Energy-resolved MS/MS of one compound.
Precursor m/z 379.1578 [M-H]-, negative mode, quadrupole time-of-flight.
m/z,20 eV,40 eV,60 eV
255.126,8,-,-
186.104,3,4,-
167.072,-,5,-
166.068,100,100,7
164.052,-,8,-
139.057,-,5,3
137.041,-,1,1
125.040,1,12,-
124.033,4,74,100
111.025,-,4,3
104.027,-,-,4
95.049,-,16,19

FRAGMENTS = 166.068 C9H9FNO-
FORMULA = C21H21FN4O2
SMILES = Cc1cc(NC(=O)N2CCOc3ccc(F)cc3C2)nn1Cc1ccccc1
